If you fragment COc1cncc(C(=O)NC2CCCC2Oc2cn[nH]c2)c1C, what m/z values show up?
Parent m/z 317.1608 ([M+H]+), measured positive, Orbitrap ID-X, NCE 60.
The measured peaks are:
strong (>30%): 151.0503 150.0551 140.0707 122.0601 110.0601 107.0366 92.0495
medium (5-30%): 65.0386
